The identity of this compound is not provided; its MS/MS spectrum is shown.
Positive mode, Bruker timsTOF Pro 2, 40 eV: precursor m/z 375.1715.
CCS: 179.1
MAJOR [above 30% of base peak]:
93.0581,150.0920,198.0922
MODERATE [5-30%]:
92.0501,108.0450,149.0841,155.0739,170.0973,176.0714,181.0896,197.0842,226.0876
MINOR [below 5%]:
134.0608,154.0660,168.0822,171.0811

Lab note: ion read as [M+H]+, so M = 375.1715 - 1.0073 = 374.1642 Da.
Mass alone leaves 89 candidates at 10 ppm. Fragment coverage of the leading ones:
C20H23FN2O4 +0.1 ppm, 100%
C16H22N8OS +1.3 ppm, 97%
C23H22N2O3 +3.2 ppm, 100%
C13H20F2N8O3 +4.2 ppm, 97%
Tied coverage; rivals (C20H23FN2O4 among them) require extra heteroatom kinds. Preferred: C23H22N2O3, +3.2 ppm, RDBE 14.
The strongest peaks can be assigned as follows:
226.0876 C14H12NO2+, loss of C9H11NO
198.0922 C13H12NO+, loss of C10H11NO2
170.0973 C12H12N+, loss of C11H11NO3
150.0920 C9H12NO+, loss of C14H11NO2
93.0581 C6H7N+, loss of C17H16NO3
Interpreted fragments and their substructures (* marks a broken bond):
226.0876 *C(=O)Cc1cccc(OCc2cccnc2)c1
198.0922 *Cc1cccc(OCc2cccnc2)c1
150.0920 *N1c2ccccc2OCC1C
93.0581 *Cc1cccnc1
Compound: CC1COc2ccccc2N1C(=O)Cc1cccc(OCc2cccnc2)c1; Formula: C23H22N2O3
